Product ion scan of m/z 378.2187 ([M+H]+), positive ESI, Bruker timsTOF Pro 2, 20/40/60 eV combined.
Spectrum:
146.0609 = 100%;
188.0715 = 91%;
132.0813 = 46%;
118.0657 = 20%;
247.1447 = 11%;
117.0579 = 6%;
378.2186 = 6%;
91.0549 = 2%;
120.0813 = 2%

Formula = C23H27N3O2
Name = 1-acetyl-N-(propan-2-yl)-N-(5,6,7,8-tetrahydroquinolin-8-yl)-2,3-dihydro-1H-indole-5-carboxamide
Smiles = CC(=O)N1CCc2cc(C(=O)N(C(C)C)C3CCCc4cccnc43)ccc21
